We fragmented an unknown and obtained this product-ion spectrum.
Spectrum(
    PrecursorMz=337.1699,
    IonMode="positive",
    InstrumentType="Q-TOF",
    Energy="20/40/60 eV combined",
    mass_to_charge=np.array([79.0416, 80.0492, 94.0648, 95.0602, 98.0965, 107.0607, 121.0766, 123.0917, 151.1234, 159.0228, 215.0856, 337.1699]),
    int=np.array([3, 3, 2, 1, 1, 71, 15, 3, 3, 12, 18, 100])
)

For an [M+H]+ ion, the uncharged species has mass 337.1699 - 1.0073 = 336.1626 Da.
Against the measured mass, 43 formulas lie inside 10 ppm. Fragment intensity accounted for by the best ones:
C24H20N2 -0.1 ppm, 100%
C16H21F5N2 +0.4 ppm, 100%
C14H18F2N8 +1.1 ppm, 100%
C16H24N4O2S +1.9 ppm, 100%
C11H19F3N8O -2.3 ppm, 100%
C16H24N4O2S or C24H20N2? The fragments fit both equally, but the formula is C16H24N4O2S (+1.9 ppm, RDBE 7).
Explaining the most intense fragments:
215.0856 C9H15N2O2S+, loss of C7H10N2
123.0917 C7H11N2+, loss of C9H14N2O2S
121.0766 C7H9N2+, loss of C9H16N2O2S
107.0607 C6H7N2+, loss of C10H18N2O2S
Substructure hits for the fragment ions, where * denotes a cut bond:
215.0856 *S(=O)(=O)c1c(C)nn(CC(C)C)c1C
123.0917 *N(CC)c1ccncc1
121.0766 *N(CC)c1ccncc1
Formula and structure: C16H24N4O2S; CCN(c1ccncc1)S(=O)(=O)c1c(C)nn(CC(C)C)c1C
